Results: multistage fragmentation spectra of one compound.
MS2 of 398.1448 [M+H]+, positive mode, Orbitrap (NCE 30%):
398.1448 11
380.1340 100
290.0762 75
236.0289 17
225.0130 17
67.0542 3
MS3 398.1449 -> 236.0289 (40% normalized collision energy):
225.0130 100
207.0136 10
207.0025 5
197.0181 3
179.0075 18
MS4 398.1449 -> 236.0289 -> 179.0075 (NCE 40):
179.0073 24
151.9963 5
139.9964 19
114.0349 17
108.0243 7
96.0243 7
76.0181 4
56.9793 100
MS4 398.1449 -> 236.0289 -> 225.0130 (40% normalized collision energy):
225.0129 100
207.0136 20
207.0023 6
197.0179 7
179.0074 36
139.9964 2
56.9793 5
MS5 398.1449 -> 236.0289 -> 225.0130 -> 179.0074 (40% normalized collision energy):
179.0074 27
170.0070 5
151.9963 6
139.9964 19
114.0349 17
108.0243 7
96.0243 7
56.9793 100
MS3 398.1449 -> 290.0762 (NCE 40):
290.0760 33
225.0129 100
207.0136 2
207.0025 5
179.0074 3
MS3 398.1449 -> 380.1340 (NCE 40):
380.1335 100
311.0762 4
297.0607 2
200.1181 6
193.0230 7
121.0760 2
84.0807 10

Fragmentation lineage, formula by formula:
C20H21FN5OS+ -(C10H14N2)-> C10H7FN3OS+ -(C2H3NO)-> C8H4FN2S+
C20H21FN5OS+ -(C6H8N2)-> C14H13FN3OS+
C20H21FN5OS+ -(H2O)-> C20H19FN5S+
formula: C20H20FN5OS
smiles: Cc1cccc(NCC2CCCN2C(=O)c2csc(-c3ncccc3F)n2)n1
